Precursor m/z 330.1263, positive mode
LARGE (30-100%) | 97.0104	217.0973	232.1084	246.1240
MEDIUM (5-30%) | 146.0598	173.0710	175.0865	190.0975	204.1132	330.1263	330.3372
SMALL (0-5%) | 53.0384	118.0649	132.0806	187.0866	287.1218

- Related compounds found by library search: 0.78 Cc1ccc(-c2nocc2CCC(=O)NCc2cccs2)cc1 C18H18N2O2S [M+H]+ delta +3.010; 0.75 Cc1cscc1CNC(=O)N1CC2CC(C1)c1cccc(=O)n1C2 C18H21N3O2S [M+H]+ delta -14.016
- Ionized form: [M+H]+
- Neutral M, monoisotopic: 329.1198
- Formulas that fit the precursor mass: C11H22Cl2FN5O (+1.5 ppm), C10H16FN9OS (+2.3 ppm), C17H19N3O2S (-2.4 ppm), C18H20NO3P (+2.9 ppm), C17H16F5N (-3.8 ppm); 29 CHNOPSFCl formulas within 5 ppm
- MolecularFormula: C17H19N3O2S
- Exercise: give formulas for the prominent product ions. 232.1084 C12H14N3O2+; 217.0973 C12H13N2O2+; 97.0104 C5H5S+
- What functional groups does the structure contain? amide; urea; benzene ring; thiophene
- Elucidated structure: CC(=O)N1CCc2ccc(NC(=O)NCc3cccs3)cc2C1
- MS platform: Orbitrap ID-X
- Energy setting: merged NCE 15/20/60
